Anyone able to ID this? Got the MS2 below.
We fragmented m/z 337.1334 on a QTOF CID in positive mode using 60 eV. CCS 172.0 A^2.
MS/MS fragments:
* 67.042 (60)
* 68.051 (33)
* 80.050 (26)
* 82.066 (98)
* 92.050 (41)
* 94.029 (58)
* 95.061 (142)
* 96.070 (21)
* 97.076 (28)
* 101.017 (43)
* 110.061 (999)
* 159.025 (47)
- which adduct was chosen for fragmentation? [M+H]+
- Predicted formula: C15H20N4O3S
- Connectivity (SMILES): Cc1ccc(OC2CCN(S(=O)(=O)c3cn(C)c(C)n3)C2)cn1
